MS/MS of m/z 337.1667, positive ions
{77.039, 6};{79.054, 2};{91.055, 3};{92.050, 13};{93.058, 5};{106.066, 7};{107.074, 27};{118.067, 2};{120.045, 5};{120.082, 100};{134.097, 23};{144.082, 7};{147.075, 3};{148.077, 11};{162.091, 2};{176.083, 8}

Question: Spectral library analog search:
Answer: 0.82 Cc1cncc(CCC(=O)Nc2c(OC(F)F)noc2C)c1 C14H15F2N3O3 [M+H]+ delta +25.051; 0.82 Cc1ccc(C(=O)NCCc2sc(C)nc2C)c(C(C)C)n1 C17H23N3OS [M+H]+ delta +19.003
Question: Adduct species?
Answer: [M+H]+
Question: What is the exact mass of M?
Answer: 336.1586
Question: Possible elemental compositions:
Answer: C19H20N4O2 (+2.4 ppm), C9H21FN10OS (-3.1 ppm), C16H24ClF3N2 (+4.2 ppm), C18H24O6 (+6.4 ppm); 43 CHNOPSFCl formulas within 10 ppm
Question: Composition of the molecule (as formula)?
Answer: C19H20N4O2
Question: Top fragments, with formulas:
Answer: 176.083 C9H10N3O+; 148.077 C9H10NO+; 134.097 C9H12N+; 120.082 C8H10N+; 92.050 C6H6N+
Question: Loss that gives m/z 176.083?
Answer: C10H11NO
Question: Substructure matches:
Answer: ester; benzene ring; pyridine
Question: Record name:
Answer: 4-(1-methyl-1H-1,2,4-triazol-3-yl)phenyl 6-methyl-2-(propan-2-yl)pyridine-3-carboxylate
Question: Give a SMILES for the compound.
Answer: Cc1ccc(C(=O)Oc2ccc(-c3ncn(C)n3)cc2)c(C(C)C)n1
Question: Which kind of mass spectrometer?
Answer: Bruker timsTOF Pro 2
Question: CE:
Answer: 60 eV
Question: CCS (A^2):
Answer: 192.2
